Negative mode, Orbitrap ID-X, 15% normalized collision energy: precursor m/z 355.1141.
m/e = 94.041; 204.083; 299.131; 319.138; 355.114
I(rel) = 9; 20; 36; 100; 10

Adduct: [M+Cl]-
Neutral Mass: 320.1449
Formula: C16H18F2N4O
Smiles: CC(NC(=O)C1(c2ccc(F)cc2F)CCCC1)c1ncn[nH]1
